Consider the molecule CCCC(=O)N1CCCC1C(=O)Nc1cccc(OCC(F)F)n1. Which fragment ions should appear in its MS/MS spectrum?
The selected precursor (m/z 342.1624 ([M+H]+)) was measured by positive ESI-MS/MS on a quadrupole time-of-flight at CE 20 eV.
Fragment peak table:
abundant: m/z 140.1075 [C8H14NO+],168.1023 [C9H14NO2+]
less abundant: m/z 70.0660 [C4H8N+],342.1633 [C16H22F2N3O3+]
low abundance: m/z 272.1215 [C12H16F2N3O2+],324.1530 [C16H20F2N3O2+]
Ion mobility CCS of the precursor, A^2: 181.6
